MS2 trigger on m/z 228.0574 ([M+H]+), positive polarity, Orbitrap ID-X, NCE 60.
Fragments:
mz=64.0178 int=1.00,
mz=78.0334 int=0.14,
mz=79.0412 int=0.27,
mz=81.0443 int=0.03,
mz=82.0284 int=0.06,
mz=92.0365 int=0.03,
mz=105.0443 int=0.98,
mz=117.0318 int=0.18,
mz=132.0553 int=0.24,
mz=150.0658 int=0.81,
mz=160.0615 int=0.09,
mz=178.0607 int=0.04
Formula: C9H7F2N3O2
Groups: carboxylic acid, pyridine, pyrazole
Smiles: Cn1ncc2nc(C(F)F)c(C(=O)O)cc21
